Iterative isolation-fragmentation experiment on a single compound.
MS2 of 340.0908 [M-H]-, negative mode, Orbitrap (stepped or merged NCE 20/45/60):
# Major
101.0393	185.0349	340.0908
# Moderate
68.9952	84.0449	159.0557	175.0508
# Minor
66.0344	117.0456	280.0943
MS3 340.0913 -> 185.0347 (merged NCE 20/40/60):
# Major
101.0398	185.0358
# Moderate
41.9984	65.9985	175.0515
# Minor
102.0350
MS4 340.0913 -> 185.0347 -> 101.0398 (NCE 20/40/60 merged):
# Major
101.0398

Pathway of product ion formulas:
C15H13F3N3O3- -(C5H8F3NO)-> C10H5N2O2-
Molecular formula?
C15H14F3N3O3
In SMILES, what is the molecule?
O=C(Cc1n[nH]c(=O)c2ccccc12)N1CCOC(C(F)(F)F)C1
